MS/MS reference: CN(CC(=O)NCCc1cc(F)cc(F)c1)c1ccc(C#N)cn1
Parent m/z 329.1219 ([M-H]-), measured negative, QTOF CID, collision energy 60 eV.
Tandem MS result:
ABUNDANT [30-100%]: m/z 87.024, 103.031, 107.031, 127.037
LESS ABUNDANT [5-30%]: m/z 157.029
